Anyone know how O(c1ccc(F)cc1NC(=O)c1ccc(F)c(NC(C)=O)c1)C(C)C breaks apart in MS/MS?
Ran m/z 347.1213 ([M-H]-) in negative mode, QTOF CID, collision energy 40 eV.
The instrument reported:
strong (above 30% of base peak) | 152.015
medium (5-30%) | 125.028 132.046 267.058 284.061 285.068 289.044
weak (below 5%) | 245.054 263.065 266.051 271.034 304.067
CCS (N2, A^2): 181.1
